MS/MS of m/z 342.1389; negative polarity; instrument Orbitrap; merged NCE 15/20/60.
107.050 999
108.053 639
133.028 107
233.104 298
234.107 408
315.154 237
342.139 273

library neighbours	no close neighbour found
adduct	[M+Cl]-
formula	C16H22FN3O2
rdbe	7
smiles	O=C(Nc1ccccc1F)NC1CCN(C2CCOCC2)C1
